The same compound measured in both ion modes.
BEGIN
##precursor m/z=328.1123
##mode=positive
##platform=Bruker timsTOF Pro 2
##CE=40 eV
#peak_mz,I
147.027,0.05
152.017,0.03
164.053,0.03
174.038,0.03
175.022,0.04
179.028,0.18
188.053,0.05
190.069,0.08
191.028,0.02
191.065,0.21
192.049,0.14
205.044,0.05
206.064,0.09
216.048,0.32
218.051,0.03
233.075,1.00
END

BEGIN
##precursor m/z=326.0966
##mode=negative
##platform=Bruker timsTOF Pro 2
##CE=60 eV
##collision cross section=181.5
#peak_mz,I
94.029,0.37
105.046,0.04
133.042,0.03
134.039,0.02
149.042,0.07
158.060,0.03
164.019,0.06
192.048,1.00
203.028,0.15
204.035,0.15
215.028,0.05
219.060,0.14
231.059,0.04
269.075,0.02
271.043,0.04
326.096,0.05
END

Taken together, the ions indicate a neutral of 327.1050 from 328.1123 as [M+H]+; 327.1039 from 326.0966 as [M-H]-.
1. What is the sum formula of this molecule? C17H17N3O2S
2. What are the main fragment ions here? from the [M-H]- precursor, 231.059 C12H11N2OS-; 219.060 C11H11N2OS-; 204.035 C10H8N2OS-; 203.028 C10H7N2OS-; 94.029 C5H4NO-
3. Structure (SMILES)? O=c1[nH]c(Cn2ccccc2=O)nc2sc3c(c12)CCCCC3
